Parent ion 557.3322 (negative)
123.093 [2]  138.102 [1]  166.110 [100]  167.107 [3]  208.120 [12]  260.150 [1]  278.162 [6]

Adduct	[2M-H]-
Neutral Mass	279.1695
Formula	C13H21N5O2
Fragments	278.162 C13H20N5O2-, 208.120 C9H14N5O-, 166.110 C7H12N5-
Smiles	O=C(CC1(O)CCC1)N1CCCCC1Cc1nn[nH]n1
Instrument	Bruker timsTOF Pro 2
Collision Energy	60 eV
Ccs	234.2
